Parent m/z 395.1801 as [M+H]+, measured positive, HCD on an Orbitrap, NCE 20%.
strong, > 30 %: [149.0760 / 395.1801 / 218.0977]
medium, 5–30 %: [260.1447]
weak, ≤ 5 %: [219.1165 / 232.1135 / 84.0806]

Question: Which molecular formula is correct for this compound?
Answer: C20H27FN2O3S
Question: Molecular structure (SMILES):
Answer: O=C(N1CCC(N2CCS(=O)(=O)CC2)CC1)C1(c2cccc(F)c2)CCC1
